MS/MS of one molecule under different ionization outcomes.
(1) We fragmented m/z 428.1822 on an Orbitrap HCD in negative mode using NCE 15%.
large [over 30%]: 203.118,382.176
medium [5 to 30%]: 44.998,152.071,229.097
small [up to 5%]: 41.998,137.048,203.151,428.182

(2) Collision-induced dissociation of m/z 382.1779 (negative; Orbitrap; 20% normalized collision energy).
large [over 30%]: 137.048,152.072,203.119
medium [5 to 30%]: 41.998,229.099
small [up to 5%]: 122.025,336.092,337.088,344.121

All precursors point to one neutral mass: 383.1840 from 428.1822 as [M+HCOO]-; 383.1852 from 382.1779 as [M-H]-.
Formula: C21H25N3O4
Fragments: from the [M+HCOO]- precursor, 382.176 C21H24N3O4-, 229.097 C13H13N2O2-, 203.118 C12H15N2O-, 152.071 C8H10NO2-
Smiles: COc1ccc(NC(=O)NCC2CC(=O)N(c3ccc(C)cc3)C2)cc1OC
